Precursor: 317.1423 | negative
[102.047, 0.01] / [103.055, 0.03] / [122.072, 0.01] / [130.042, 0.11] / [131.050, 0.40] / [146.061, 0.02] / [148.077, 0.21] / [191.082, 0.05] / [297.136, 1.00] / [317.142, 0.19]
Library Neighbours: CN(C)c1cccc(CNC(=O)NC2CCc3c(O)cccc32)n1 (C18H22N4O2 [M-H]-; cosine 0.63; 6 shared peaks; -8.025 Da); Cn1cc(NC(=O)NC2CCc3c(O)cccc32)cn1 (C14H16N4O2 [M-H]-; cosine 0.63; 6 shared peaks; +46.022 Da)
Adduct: [M-H]-
Formula: C16H19FN4O2
Neutral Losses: FH (hydrogen fluoride) to 297.136
Smiles: O=C(NCc1cnn(CCF)c1)NC1CCc2c(O)cccc21
Instrument: Bruker timsTOF Pro 2
Collision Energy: stepped 20/40/60 eV
Ccs: 169.2
